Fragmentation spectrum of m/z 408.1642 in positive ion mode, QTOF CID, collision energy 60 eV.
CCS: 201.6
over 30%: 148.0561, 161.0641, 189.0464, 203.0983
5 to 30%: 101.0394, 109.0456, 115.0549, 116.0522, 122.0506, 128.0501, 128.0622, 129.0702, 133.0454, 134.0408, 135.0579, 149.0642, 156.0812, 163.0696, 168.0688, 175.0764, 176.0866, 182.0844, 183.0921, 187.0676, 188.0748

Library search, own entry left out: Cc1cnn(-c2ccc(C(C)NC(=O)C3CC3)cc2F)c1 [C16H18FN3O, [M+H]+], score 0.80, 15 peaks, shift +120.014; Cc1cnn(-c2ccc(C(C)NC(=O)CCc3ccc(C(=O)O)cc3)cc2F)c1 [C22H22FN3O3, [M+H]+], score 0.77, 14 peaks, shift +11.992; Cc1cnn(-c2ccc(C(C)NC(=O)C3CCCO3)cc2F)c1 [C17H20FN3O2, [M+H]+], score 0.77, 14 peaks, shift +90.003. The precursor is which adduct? [M+H]+. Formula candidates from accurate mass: C15H32Cl2FN3O2S (-1.7 ppm), C22H19F2N5O (+2.8 ppm), C15H22N9O3P (-3.4 ppm), C11H30N5O7PS (-8.4 ppm); 128 CHNOPSFCl formulas within 10 ppm. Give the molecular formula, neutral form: C22H19F2N5O. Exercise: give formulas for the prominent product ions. 203.0983 C12H12FN2+; 189.0464 C10H6FN2O+; 148.0561 C9H7FN+. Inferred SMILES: Cc1cnn(-c2ccc(C(C)NC(=O)c3c[nH]nc3-c3ccccc3F)cc2F)c1. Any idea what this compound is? N-{1-[3-fluoro-4-(4-methyl-1H-pyrazol-1-yl)phenyl]ethyl}-3-(2-fluorophenyl)-1H-pyrazole-4-carboxamide.
